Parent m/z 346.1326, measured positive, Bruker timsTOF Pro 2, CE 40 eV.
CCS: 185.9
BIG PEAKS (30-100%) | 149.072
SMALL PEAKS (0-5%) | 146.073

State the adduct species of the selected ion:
[M+H]+
Candidate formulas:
C12H24FNO7S (-1.2 ppm), C14H13F2N9 (-2.5 ppm), C18H20ClN3O2 (+2.7 ppm), C13H25F2NO3S2 (+2.7 ppm); 66 CHNOPSFCl formulas within 10 ppm
Deduce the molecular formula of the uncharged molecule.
C18H20ClN3O2
Groups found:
amide; methoxy; benzene ring; pyrazole; aryl chloride
Give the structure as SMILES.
COc1cc2c(cc1Cl)CN(C(=O)c1cc3n(n1)CCCC3)CC2
